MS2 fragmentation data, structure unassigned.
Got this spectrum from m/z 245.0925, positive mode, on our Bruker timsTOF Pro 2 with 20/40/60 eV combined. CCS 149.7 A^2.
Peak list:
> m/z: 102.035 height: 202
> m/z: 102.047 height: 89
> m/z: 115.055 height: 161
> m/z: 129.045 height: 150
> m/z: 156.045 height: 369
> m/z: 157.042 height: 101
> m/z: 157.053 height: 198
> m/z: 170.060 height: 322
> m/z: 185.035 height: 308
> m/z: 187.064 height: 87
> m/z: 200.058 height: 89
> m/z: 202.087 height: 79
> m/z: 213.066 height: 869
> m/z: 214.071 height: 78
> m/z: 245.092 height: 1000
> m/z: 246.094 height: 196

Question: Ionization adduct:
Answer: [M+H]+
Question: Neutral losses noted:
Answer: CH4O (methanol) to 213.066
Question: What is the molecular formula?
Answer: C13H12N2O3
Question: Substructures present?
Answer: methoxy; benzene ring; furan
Question: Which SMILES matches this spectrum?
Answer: COCCc1nc(-c2cc3ccccc3o2)no1
